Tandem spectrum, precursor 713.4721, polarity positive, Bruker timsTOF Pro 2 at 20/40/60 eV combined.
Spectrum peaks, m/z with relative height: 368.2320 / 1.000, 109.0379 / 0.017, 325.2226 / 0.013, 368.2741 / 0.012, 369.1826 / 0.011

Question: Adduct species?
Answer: [2M+Na]+
Question: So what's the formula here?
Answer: C20H31N3O2
Question: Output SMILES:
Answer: Cc1ccc(NC2CCN(C(N)=O)CC2)cc1OCC1CCCCC1
Question: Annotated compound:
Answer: 4-{[3-(cyclohexylmethoxy)-4-methylphenyl]amino}piperidine-1-carboxamide
